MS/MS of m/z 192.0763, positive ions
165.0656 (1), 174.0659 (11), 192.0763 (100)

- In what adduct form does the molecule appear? [M+H]+
- Candidate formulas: C9H9N3O2 (-2.4 ppm)
- Provide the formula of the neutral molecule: C9H9N3O2
- Characteristic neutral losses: H2O (water) to 174.0659
- Inferred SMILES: n1cc(C(=O)O)c(C)n2nc(C)cc12
- Instrument: Orbitrap ID-X
- Collision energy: 20% (normalized)
